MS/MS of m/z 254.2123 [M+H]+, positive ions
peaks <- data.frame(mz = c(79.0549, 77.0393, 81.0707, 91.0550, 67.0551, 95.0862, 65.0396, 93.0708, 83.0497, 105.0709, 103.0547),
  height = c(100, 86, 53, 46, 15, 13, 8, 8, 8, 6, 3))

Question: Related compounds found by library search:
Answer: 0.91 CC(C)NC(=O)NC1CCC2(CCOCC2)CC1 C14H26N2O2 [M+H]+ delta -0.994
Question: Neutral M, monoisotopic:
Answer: 253.2042
Question: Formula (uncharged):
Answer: C15H27NO2
Question: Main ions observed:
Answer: 95.0862 C7H11+, 93.0708 C7H9+, 91.0550 C7H7+, 81.0707 C6H9+, 79.0549 C6H7+, 77.0393 C6H5+, 67.0551 C5H7+, 65.0396 C5H5+
Question: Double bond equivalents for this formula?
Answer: 3
Question: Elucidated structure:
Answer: C1CCCC(O)C(NC2CCC23CCOCC3)C1
Question: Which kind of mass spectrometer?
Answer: Bruker timsTOF Pro 2
Question: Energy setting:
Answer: 60 eV
Question: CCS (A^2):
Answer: 161.1
